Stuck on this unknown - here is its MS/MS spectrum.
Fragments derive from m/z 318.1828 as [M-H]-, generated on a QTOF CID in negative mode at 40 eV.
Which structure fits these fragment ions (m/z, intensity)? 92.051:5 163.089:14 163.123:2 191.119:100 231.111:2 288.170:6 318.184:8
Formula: C17H25N3O3
Smiles: CCN(CC)C(=O)c1cccc(NC(=O)CN2CCOCC2)c1
